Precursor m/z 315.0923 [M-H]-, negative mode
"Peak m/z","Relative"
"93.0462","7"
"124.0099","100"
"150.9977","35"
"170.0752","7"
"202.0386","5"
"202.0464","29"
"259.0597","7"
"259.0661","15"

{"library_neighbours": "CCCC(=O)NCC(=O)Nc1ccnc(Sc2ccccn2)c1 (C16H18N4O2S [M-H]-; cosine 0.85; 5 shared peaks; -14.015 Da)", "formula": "C15H16N4O2S", "fragments": "259.0661 C12H11N4OS-, 202.0464 C10H8N3S-, 150.9977 C6H3N2OS-, 124.0099 C5H4N2S-, 93.0462 C5H5N2-", "rdbe": "10", "smiles": "CCC(=O)NCC(=O)Nc1ccnc(Sc2ccccn2)c1", "name": "N-({[2-(pyridin-2-ylsulfanyl)pyridin-4-yl]carbamoyl}methyl)propanamide", "instrument": "Bruker timsTOF Pro 2", "collision_energy": "40 eV", "ccs": "189.2"}
